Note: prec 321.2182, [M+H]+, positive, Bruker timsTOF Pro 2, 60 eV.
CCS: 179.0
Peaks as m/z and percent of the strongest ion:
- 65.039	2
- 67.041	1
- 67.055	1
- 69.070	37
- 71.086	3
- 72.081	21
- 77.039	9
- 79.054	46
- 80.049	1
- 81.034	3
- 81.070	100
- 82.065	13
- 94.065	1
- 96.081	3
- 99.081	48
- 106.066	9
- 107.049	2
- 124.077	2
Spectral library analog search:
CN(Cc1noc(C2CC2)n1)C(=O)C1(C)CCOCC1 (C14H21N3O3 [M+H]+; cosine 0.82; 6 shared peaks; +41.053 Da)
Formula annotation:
C18H28N2O3
Fragment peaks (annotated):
106.066 C7H8N+, 99.081 C6H11O+, 82.065 C5H8N+, 81.070 C6H9+, 79.054 C6H7+, 77.039 C6H5+, 72.081 C4H10N+, 69.070 C5H9+
Substructures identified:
amide, tertiary amine, pyrrolidine, furan
Give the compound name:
4-methyl-N-[2-(5-methylfuran-2-yl)-2-(pyrrolidin-1-yl)ethyl]oxane-4-carboxamide
Please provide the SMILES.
Cc1ccc(C(CNC(=O)C2(C)CCOCC2)N2CCCC2)o1
